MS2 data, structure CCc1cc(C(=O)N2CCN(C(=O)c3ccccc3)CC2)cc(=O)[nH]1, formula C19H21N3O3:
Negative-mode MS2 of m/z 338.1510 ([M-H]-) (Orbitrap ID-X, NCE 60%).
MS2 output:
41.998,13 (CNO-)
94.029,5 (C5H4NO-)
94.066,16 (C6H8N-)
119.050,3 (C8H7O-)
120.045,3 (C7H6NO-)
122.061,100 (C7H8NO-)
136.077,3 (C8H10NO-)
146.061,4 (C9H8NO-)
148.077,2 (C9H10NO-)
164.072,10 (C9H10NO2-)
191.083,19 (C10H11N2O2-)
